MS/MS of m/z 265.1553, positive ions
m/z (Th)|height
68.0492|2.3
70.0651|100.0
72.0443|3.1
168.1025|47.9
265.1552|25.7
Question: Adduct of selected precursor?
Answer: [M+H]+
Question: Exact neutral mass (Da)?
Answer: 264.1474
Question: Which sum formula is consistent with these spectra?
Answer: C14H20N2O3
Question: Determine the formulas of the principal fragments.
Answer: 168.1025 C9H14NO2+; 72.0443 C3H6NO+; 70.0651 C4H8N+
Question: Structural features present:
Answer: amide; methoxy; secondary amine; benzene ring; pyrrolidine
Question: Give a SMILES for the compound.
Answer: COc1ccccc1OCCNC(=O)C1CCCN1
Question: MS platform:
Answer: Bruker timsTOF Pro 2
Question: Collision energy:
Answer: 20/40/60 eV combined
Question: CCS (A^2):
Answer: 158.5
